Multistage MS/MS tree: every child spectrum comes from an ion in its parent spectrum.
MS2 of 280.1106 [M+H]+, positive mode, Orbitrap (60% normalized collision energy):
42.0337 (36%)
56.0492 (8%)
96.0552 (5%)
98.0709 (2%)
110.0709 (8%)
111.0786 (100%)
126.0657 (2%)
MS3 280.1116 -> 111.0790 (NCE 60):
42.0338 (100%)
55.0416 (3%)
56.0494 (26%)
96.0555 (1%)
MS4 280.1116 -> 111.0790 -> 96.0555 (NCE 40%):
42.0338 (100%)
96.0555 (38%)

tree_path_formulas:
C13H18N3O2S+ -(C8H9O2S)-> C5H9N3+ -(CH3)-> C4H6N3+
Question: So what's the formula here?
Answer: C13H17N3O2S
Question: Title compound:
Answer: 3-[(3,4-dimethylbenzenesulfonyl)methyl]-4,5-dimethyl-4H-1,2,4-triazole
Question: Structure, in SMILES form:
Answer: c1cc(S(=O)(=O)Cc2nnc(C)n2C)cc(C)c1C
